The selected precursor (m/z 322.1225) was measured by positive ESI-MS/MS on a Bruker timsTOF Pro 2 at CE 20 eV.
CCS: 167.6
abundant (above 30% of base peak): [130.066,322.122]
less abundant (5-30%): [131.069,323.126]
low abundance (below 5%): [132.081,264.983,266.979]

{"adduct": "[M+H]+", "formula": "C15H19N3O3S", "smiles": "CS(=O)(=O)N1CCN(C(=O)Cn2ccc3ccccc32)CC1"}
